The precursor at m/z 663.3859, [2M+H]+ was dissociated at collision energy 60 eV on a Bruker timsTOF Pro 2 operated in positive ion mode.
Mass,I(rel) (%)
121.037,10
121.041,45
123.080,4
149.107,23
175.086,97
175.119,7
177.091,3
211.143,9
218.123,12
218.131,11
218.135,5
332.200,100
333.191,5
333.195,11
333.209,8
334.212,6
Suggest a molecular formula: C18H25N3O3. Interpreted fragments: 175.086 C10H11N2O+; 149.107 C9H13N2+; 123.080 C8H11O+; 121.041 C6H5N2O+. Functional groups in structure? amide; alcohol; pyridine. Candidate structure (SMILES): O=C(NC1CC(O)C12CCOCC2)c1ccc(NCC2CC2)nc1.
